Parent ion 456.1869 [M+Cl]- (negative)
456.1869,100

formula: C22H29F2N3O3
instrument: Orbitrap ID-X
collision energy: 15% (normalized)
